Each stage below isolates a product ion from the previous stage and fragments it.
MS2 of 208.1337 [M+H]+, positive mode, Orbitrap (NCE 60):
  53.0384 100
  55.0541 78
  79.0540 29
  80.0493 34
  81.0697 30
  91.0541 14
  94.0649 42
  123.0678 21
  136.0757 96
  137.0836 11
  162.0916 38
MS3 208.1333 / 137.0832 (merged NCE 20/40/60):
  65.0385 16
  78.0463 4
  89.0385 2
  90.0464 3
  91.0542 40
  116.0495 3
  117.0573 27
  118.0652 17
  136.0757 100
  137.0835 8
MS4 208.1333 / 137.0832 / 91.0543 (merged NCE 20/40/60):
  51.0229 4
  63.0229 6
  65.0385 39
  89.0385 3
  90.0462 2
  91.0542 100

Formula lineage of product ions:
C12H18NO2+, minus C4H7O gives C8H11NO+, minus CH4NO gives C7H7+
Formula	C12H17NO2
Class	Organoheterocyclic compounds > Pyridines and derivatives > Hydropyridines
Smiles	O=c1cc(C)cc(C2CCCCC2)n1O
Name	Ciclopirox
